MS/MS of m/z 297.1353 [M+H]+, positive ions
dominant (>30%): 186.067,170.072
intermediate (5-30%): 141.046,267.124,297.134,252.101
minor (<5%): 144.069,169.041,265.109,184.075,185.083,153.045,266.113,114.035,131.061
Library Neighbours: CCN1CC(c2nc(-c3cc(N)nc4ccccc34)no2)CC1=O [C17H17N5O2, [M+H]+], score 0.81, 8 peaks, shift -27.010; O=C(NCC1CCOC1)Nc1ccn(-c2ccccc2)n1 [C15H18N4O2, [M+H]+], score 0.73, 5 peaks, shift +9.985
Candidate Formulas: C11H19F3N4S (-0.8 ppm), C16H16N4O2 (+2.4 ppm), C10H21ClN4O4 (+9.8 ppm); 29 CHNOPSFCl formulas within 10 ppm
Formula: C16H16N4O2
Fragments: 267.124 C15H15N4O+; 265.109 C15H13N4O+; 170.072 C10H8N3+; 144.069 C9H8N2+; 141.046 C9H5N2+
Neutral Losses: CH2O (formaldehyde) to 267.124, CH4O (methanol) to 265.109
Smiles: COCC1(c2nc(-c3cc(N)nc4ccccc34)no2)CC1
Name: 4-{5-[1-(methoxymethyl)cyclopropyl]-1,2,4-oxadiazol-3-yl}quinolin-2-amine
Instrument: Bruker timsTOF Pro 2
Collision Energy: 40 eV
Ccs: 174.8
